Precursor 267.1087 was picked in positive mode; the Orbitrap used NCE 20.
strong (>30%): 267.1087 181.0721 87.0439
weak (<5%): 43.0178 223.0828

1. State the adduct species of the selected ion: [M+H]+
2. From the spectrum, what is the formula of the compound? C11H14N4O4
3. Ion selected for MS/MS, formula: C11H15N4O4+
4. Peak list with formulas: 181.0721 C7H9N4O2+; 87.0439 C4H7O2+; 43.0178 C2H3O+
5. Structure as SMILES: Cn1c(=O)c2c(ncn2CC2OCCO2)n(C)c1=O
6. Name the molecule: Doxofylline
